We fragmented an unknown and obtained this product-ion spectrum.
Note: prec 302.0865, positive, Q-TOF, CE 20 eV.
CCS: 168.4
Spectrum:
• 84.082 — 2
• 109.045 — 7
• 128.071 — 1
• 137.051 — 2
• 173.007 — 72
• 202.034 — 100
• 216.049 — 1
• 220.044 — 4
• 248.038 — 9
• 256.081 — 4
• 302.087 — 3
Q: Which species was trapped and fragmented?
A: [M+H]+
Q: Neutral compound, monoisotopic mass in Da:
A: 301.0784
Q: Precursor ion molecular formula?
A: C13H17FNO4S+
Q: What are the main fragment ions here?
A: 248.038 C9H11FNO4S+, 220.044 C8H11FNO3S+, 202.034 C8H9FNO2S+, 173.007 C7H6FO2S+, 109.045 C7H6F+
Q: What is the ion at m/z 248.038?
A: C9H11FNO4S+
Q: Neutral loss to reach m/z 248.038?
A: C4H6
Q: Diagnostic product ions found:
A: 109.045 = fluorobenzyl
Q: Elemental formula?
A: C13H16FNO4S
Q: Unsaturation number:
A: 6
Q: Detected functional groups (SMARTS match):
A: carboxylic acid, sulfonamide, benzene ring, aryl fluoride
Q: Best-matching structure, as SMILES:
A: Fc1ccc(S(=O)(=O)N(CC(=O)O)C2CCC2)cc1C
